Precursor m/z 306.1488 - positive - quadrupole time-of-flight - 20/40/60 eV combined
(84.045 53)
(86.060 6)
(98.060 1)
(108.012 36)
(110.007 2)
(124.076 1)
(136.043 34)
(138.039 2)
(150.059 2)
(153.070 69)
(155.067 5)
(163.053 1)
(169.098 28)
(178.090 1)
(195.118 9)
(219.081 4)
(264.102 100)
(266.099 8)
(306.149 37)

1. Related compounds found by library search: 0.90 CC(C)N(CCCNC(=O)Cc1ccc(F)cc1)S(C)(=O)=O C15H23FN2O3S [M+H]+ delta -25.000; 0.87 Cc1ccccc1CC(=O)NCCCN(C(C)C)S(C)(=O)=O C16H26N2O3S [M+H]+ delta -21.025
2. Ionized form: [M+H]+
3. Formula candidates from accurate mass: C12H23N3O4S (+2.0 ppm), C9H21F2N3O6 (+5.5 ppm), C10H20FN7OS (-6.2 ppm), C13H24FN3S2 (+6.4 ppm), C14H24ClNO4 (+7.0 ppm); 30 CHNOPSFCl formulas within 10 ppm
4. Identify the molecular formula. C12H23N3O4S
5. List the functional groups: amide, lactam, sulfonamide
6. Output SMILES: CC(C)N(CCCNC(=O)C1CCC(=O)N1)S(C)(=O)=O
